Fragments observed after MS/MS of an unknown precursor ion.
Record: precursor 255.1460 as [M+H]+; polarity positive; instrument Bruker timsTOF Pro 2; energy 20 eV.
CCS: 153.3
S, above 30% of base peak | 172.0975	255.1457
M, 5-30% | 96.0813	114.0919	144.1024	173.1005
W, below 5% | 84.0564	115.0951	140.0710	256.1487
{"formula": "C11H18N4O3", "smiles": "COCC1(C(=O)O)CCCN1Cc1cnnn1C"}
